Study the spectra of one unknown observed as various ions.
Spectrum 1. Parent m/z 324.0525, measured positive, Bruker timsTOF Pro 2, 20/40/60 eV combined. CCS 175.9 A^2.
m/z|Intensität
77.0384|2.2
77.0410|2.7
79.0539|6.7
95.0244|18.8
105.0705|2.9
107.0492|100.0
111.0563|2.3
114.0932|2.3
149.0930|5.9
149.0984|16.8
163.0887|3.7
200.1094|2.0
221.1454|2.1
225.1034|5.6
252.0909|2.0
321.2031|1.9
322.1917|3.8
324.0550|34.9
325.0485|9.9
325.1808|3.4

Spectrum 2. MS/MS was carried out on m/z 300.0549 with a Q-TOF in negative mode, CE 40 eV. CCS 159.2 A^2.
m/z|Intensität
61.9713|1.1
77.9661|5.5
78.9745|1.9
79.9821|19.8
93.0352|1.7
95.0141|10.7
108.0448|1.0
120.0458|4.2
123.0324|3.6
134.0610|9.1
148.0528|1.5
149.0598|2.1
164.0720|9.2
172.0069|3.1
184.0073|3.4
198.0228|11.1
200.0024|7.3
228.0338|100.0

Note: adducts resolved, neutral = 301.0633 from 324.0525 as [M+Na]+, 301.0622 from 300.0549 as [M-H]-.
What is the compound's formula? C12H15NO6S. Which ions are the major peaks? from the [M+Na]+ precursor, 107.0492 C7H7O+; 79.0539 C6H7+. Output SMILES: O=C(O)CCNS(=O)(=O)c1ccc2c(c1)OCCCO2.
